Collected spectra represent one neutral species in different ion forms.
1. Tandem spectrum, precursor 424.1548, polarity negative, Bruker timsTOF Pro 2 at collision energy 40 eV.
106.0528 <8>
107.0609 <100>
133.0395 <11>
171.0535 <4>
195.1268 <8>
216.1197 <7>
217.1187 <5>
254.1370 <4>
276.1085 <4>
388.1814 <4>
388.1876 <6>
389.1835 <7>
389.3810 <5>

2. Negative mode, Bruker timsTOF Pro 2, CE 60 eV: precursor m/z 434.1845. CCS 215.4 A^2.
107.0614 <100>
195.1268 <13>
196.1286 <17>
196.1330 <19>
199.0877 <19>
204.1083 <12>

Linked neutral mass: 389.1854 from 424.1548 as [M+Cl]-; 389.1863 from 434.1845 as [M+HCOO]-
{"formula": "C22H23N5O2", "fragments": "from the [M+Cl]- precursor, 389.1835 C22H23N5O2-; 388.1814 C22H22N5O2-; 133.0395 C7H5N2O-; 107.0609 C6H7N2-; 106.0528 C6H6N2-", "smiles": "CC1C(NC(=O)C2CC2c2c[nH]cn2)CCN1C(=O)c1cncc2ccccc12"}
